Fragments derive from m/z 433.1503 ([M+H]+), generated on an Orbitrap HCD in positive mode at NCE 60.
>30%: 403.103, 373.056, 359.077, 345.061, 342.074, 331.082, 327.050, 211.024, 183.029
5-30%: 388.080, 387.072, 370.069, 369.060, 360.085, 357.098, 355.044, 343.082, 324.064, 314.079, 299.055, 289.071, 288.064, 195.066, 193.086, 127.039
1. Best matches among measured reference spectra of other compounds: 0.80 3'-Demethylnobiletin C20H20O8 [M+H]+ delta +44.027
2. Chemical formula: C22H24O9
3. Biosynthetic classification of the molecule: Shikimates and Phenylpropanoids / Flavonoids / Flavonols
4. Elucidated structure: c1c(-c2oc3c(OC)c(OC)cc(OC)c3c(=O)c2OC)cc(OC)c(OC)c1OC
5. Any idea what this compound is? Hibiscetin heptamethyl ether
6. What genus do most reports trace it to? Murraya
